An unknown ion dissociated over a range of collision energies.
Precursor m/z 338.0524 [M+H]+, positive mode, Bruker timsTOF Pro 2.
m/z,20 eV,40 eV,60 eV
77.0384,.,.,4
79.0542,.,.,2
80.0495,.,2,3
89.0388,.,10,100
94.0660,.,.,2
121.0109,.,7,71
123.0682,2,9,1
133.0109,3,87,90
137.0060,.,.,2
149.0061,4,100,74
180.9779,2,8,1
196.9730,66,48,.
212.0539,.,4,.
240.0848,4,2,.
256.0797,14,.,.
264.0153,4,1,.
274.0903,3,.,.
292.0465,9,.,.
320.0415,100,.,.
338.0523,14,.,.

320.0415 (C15H14NO3S2+) dominates at low energy and 89.0388 (C7H5+) at high energy.
Q: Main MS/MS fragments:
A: 320.0415 C15H14NO3S2+, 196.9730 C8H5O2S2+, 133.0109 C8H5S+, 89.0388 C7H5+
Q: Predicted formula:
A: C15H15NO4S2
Q: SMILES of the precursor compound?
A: O=C(O)C1CC2CCC1N2S(=O)(=O)c1csc2ccccc12
